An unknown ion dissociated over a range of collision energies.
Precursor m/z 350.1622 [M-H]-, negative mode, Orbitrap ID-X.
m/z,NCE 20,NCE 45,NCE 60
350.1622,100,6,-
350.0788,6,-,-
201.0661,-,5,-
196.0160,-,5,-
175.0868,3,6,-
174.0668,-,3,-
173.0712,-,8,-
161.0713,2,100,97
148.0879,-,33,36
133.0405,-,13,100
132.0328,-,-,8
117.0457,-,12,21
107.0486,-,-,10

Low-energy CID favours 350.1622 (C19H20N5O2-), whereas high-energy CID favours 133.0405 (C7H5N2O-).
{"fragments": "161.0713 C9H9N2O-, 148.0879 C8H10N3-, 133.0405 C7H5N2O-, 117.0457 C7H5N2-", "formula": "C19H21N5O2", "smiles": "CCn1c(=O)n(CC(=O)Nc2cnc(CC3CC3)nc2)c2ccccc21"}
